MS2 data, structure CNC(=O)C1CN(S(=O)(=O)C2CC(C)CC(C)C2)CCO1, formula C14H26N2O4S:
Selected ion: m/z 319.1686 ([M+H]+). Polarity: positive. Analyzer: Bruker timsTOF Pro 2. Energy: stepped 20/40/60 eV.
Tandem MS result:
69.0705 116 C5H9+
86.0606 350 C4H8NO+
111.1172 204 C8H15+
114.0553 22 C5H8NO2+
116.0169 70 C4H6NOS+
116.0711 47 C5H10NO2+
145.0976 999 C6H13N2O2+
173.0378 36 C6H9N2O2S+
191.0489 214
255.2073 44
319.1690 49 C14H27N2O4S+
Ion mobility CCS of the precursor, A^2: 173.1
